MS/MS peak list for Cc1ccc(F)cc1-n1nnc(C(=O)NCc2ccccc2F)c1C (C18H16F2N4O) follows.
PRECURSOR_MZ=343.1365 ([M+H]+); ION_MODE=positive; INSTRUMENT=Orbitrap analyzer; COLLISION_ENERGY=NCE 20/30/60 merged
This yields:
strong (>30%): 109.0445
medium (5-30%): 164.0868 343.1356 190.0660 162.0712
weak (<5%): 149.0634 150.0711 286.1041
